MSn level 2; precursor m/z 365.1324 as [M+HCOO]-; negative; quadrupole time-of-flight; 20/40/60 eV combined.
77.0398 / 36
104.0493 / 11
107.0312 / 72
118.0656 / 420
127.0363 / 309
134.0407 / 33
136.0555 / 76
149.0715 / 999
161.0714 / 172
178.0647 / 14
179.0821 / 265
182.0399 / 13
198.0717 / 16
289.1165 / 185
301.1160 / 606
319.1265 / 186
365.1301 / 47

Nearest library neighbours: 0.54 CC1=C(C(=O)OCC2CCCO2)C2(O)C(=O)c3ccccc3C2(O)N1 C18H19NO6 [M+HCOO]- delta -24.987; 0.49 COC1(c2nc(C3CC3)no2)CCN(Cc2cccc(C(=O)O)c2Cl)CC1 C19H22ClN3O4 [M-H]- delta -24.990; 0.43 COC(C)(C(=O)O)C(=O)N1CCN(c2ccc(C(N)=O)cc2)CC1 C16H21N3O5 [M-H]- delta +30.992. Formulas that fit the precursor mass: C17H18F2N2O2 (+1.8 ppm), C7H16F4N8O2 (+3.0 ppm), C10H23F2N2O5P (+9.2 ppm); 44 CHNOPSFCl formulas within 10 ppm. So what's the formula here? C17H18F2N2O2. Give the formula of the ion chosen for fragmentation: C18H19F2N2O4-. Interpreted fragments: 301.1160 C17H15F2N2O-; 149.0715 C8H9N2O-; 118.0656 C8H8N-. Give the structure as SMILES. O=C(NCCc1cc(F)ccc1F)NC(CO)c1ccccc1. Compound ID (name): 3-[2-(2,5-difluorophenyl)ethyl]-1-(2-hydroxy-1-phenylethyl)urea.
